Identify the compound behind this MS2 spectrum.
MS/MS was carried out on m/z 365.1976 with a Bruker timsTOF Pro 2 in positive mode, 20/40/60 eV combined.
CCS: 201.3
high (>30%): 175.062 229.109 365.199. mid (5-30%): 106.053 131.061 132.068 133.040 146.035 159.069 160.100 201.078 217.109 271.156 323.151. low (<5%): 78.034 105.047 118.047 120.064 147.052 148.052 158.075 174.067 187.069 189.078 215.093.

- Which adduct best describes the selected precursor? [M+H]+
- Monoisotopic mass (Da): 364.1899
- Fragment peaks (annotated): 323.151 C18H19N4O2+; 271.156 C15H19N4O+; 229.109 C12H13N4O+; 217.109 C11H13N4O+; 201.078 C10H9N4O+; 175.062 C8H7N4O+; 132.068 C8H8N2+; 131.061 C8H7N2+
- Which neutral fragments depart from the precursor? C3H6 (propene) to 323.151
- Elemental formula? C21H24N4O2
- What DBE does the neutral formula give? 12
- What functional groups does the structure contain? benzene ring, pyridine, piperidine
- Structure, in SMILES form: CC(C)c1noc(-c2ccnc(N3CCC(Oc4ccccc4)CC3)c2)n1
